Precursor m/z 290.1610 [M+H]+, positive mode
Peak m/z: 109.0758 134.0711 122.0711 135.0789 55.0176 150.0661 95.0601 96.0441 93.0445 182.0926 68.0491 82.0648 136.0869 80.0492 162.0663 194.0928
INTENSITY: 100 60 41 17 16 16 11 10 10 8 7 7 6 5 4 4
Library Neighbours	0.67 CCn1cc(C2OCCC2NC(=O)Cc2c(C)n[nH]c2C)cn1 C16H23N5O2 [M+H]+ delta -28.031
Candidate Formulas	C14H19N5O2 (-0.5 ppm), C11H23ClF3N3 (+1.6 ppm), C9H19F4N5O (+4.0 ppm), C13H23NO6 (+4.1 ppm); 8 CHNOPSFCl formulas within 5 ppm
Formula	C14H19N5O2
Precursor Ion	C14H20N5O2+
Fragments	134.0711 C7H8N3+; 122.0711 C6H8N3+; 109.0758 C6H9N2+
Smiles	COC(=O)C1CCc2nnc(Cn3nc(C)cc3C)n2C1
Instrument	Orbitrap ID-X
Collision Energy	NCE 60
